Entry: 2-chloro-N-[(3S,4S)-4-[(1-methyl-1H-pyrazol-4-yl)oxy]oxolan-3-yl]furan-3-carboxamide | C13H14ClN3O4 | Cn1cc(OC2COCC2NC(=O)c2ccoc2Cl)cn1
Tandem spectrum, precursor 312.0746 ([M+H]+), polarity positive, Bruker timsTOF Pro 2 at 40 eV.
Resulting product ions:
<pre>
(72.985, 5) <C3H2Cl+>
(86.964, 7)
(99.056, 3) <C4H7N2O+>
(111.056, 5) <C5H7N2O+>
(128.975, 100) <C5H2ClO2+>
(198.033, 8) <C9H9ClNO2+>
</pre>
